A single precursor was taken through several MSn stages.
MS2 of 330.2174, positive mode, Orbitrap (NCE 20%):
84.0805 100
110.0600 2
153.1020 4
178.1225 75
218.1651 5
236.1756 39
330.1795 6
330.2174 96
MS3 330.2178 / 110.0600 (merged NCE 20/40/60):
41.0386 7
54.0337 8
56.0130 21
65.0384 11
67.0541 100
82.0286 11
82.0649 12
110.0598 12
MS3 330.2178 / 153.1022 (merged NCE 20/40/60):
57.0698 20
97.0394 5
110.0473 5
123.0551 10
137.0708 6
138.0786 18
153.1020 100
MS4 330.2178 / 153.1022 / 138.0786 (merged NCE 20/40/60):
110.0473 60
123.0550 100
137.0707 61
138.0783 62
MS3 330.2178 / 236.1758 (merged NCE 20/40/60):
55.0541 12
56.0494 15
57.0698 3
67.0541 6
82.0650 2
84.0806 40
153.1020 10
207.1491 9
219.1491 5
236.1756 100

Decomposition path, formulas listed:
C19H28N3O2+, minus C13H20N2O gives C6H8NO+
C19H28N3O2+, minus C11H15NO gives C8H13N2O+, minus CH3 gives C7H10N2O+
C19H28N3O2+, minus C6H6O gives C13H22N3O+
- Name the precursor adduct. [M+H]+
- Based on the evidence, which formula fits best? C19H27N3O2
- Give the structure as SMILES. CC(C)(C)c1ccc(OCC2CCN(C(=O)C3CC=CC3)C2)nn1
